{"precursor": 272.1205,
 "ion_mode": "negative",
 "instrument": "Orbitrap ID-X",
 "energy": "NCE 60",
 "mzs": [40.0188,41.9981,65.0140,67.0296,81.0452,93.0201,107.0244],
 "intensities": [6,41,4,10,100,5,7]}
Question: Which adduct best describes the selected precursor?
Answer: [M-H]-
Question: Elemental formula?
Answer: C15H16FN3O
Question: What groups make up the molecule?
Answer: amide, benzene ring, pyrazole, aryl fluoride
Question: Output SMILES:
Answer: CC1(c2ccc(F)cc2)CC1NC(=O)Cc1ccn[nH]1
